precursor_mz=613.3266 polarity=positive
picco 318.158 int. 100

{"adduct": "[2M+Na]+", "formula": "C18H21N3O", "fragments": "318.158 C18H21N3NaO+", "instrument": "Bruker timsTOF Pro 2", "collision_energy": "40 eV", "ccs": "240.9"}
